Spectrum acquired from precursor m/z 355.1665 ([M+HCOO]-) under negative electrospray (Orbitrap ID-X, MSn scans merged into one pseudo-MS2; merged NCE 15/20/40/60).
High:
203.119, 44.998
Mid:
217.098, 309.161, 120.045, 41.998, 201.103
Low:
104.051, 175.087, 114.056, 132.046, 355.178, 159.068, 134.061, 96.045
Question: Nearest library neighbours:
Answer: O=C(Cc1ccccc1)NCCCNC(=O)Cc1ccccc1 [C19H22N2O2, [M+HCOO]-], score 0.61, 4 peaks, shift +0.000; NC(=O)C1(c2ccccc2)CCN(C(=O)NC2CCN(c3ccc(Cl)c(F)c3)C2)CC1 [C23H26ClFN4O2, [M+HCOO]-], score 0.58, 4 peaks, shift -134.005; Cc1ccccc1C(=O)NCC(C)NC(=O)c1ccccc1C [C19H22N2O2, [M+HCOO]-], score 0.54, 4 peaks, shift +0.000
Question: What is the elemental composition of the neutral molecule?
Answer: C19H22N2O2
Question: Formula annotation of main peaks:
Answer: 309.161 C19H21N2O2-, 217.098 C12H13N2O2-, 203.119 C12H15N2O-
Question: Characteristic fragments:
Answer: 41.998 = cyanate
Question: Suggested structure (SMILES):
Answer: O=C(NC(c1ccccc1)C(O)c1ccccc1)C1CCCN1
